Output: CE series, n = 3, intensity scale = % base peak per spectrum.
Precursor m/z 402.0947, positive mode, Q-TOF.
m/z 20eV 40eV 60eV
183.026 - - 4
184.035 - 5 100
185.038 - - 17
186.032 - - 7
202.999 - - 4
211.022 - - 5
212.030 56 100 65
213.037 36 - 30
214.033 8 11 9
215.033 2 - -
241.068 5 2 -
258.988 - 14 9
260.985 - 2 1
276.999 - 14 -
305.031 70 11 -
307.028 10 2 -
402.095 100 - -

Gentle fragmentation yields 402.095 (C19H20N3O3S2+) as the main ion, while stronger fragmentation makes 184.035 (C12H8S+) the main ion.
Adduct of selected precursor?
[M+H]+
Best-fit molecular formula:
C19H19N3O3S2
Structure, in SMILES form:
CCS(=O)(=O)c1ccc(Sc2ccccc2C(=O)Nc2cnn(C)c2)cc1
